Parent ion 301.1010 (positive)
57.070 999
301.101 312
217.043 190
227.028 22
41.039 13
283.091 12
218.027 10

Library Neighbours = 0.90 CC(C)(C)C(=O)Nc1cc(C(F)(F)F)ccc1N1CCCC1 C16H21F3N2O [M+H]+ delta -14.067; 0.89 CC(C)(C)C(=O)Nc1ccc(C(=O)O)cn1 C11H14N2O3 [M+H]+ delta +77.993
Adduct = [M+H]+
Neutral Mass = 300.0932
Candidate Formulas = C12H19ClF2O4 (-0.9 ppm), C16H16N2O2S (+1.6 ppm), C11H11F3N6O (-3.1 ppm), C14H21O3PS (-3.9 ppm), C15H21ClO2S (-4.5 ppm); 23 CHNOPSFCl formulas within 5 ppm
Formula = C16H16N2O2S
Fragments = 217.043 C11H9N2OS+; 57.070 C4H9+
Smiles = c12ccccc1cc(-c1csc(NC(=O)C(C)(C)C)n1)o2
Instrument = Orbitrap ID-X
Collision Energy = 30% (normalized)
